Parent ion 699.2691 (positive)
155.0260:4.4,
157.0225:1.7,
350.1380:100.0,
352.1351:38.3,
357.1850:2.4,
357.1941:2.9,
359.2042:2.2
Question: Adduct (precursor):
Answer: [2M+H]+
Question: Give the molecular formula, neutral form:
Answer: C16H20ClN5O2
Question: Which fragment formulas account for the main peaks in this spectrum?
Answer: 350.1380 C16H21ClN5O2+, 155.0260 C8H8ClO+
Question: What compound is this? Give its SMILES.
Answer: COc1cc(Cl)ccc1CNC(=O)c1cn(C2CCNCC2)nn1
Question: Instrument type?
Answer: Bruker timsTOF Pro 2
Question: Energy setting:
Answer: 20 eV
Question: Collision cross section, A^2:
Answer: 264.8
